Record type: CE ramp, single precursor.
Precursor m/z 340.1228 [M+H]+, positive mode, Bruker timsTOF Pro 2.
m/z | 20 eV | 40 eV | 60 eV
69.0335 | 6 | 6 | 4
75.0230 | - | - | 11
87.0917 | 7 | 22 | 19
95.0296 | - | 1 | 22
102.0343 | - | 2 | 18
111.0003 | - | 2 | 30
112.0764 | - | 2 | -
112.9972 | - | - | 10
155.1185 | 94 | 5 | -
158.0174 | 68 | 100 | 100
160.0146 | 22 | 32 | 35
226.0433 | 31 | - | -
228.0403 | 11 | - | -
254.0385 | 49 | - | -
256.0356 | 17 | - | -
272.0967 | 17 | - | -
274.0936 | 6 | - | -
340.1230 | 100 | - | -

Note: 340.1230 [C16H20ClFN3O2+] is the top peak at low CE, replaced by 158.0174 [C7H6ClFN+] once the energy is high.
Main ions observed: 272.0967 C12H16ClFN3O+, 226.0433 C11H10ClFNO+, 158.0174 C7H6ClFN+, 155.1185 C8H15N2O+, 102.0343 C7H4N+, 95.0296 C6H4F+, 87.0917 C4H11N2+, 75.0230 C6H3+
Elemental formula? C16H19ClFN3O2
Tentative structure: O=C(CNc1c(F)cccc1Cl)N1CCN(C(=O)C2CC2)CC1
